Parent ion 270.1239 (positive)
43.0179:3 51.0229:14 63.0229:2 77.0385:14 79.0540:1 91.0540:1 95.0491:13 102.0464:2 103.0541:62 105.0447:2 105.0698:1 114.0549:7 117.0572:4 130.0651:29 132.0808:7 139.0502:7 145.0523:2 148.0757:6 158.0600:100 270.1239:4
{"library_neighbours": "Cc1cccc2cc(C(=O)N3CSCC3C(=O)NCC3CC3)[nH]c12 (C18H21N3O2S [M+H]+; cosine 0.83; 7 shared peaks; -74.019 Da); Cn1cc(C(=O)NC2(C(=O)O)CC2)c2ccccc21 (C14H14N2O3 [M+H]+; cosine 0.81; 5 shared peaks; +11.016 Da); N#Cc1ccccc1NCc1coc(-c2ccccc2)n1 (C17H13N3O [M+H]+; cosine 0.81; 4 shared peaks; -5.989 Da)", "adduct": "[M+H]+", "candidate_formulas": "C15H15N3O2 (+0.7 ppm), C9H21Cl2N5 (-2.9 ppm), C7H19N5O4S (+3.2 ppm); 9 CHNOPSFCl formulas within 5 ppm", "formula": "C15H15N3O2", "fragments": "158.0600 C10H8NO+; 139.0502 C6H7N2O2+; 132.0808 C9H10N+; 130.0651 C9H8N+; 117.0572 C8H7N+; 77.0385 C6H5+; 43.0179 C2H3O+", "diagnostic_ions": "77.0385 = phenyl", "smiles": "Cc1ccc2[nH]c(C(=O)NCc3cc(C)on3)cc2c1", "instrument": "Orbitrap ID-X, MSn scans merged into one pseudo-MS2", "collision_energy": "NCE 15/20/40/60 merged"}
